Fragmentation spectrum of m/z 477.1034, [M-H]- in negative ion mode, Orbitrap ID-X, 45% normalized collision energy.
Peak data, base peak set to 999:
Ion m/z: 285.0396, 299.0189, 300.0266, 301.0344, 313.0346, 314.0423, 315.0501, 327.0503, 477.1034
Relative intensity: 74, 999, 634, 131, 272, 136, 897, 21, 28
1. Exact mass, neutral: 478.1111
2. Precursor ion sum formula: C22H21O12-
3. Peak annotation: 315.0501 C16H11O7-; 314.0423 C16H10O7-; 313.0346 C16H9O7-; 301.0344 C15H9O7-; 300.0266 C15H8O7-; 299.0189 C15H7O7-; 285.0396 C15H9O6-
4. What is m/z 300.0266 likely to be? C15H8O7-
5. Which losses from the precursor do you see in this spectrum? C6H10O5 (an anhydrohexose) to 315.0501
6. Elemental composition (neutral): C22H22O12
7. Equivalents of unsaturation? 12
8. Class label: Flavonoids
9. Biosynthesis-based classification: Shikimates and Phenylpropanoids; Flavonoids
10. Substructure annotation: phenol; alcohol; methoxy; glycoside; benzene ring
11. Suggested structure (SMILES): COc1c(OC2OC(CO)C(O)C(O)C2O)cc2oc(-c3ccc(O)c(O)c3)cc(=O)c2c1O
12. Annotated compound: Nepitrin
